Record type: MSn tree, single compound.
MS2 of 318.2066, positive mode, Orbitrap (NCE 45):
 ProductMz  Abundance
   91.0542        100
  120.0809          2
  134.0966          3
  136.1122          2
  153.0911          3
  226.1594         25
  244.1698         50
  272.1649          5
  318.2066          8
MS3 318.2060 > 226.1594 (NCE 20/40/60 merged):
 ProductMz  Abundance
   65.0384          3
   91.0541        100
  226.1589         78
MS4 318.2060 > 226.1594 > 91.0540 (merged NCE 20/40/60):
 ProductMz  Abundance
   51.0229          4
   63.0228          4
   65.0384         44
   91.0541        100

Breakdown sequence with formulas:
C19H28NO3+ -(C3H8O3)-> C16H20N+ -(C9H13N)-> C7H7+
Ionization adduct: [M+H]+. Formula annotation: C19H27NO3. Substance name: ethyl 2-benzyl-6-hydroxyoctahydro-8a(1H)-isoquinolinecarboxylate. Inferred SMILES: CCOC(=O)C12CCC(O)CC1CCN(Cc1ccccc1)C2.
